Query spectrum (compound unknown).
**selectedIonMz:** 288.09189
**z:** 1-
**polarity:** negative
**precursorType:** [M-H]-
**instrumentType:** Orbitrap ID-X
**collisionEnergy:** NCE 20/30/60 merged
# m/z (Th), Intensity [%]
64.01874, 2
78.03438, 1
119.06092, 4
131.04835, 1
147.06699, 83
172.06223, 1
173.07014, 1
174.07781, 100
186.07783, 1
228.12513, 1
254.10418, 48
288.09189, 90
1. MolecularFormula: C13H15N5OS
2. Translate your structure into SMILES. Cc1nc(-c2ccnc(NC(=O)CC3CSC3)c2)n[nH]1
